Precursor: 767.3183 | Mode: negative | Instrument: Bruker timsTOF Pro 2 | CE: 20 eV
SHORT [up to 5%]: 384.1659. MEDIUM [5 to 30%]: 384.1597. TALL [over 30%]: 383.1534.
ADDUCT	[2M-H]-
FORMULA	C20H24N4O2S
